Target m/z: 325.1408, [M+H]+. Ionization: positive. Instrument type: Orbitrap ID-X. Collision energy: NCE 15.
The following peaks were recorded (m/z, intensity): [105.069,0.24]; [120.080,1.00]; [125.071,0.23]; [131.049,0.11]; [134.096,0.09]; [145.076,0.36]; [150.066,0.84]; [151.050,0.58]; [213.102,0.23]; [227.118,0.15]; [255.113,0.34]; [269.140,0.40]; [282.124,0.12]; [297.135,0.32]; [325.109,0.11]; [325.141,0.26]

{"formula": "C16H16N6O2", "smiles": "C(Cc1ccccc1)(C(=O)Nc1cccnc1OC)n1cnnn1"}
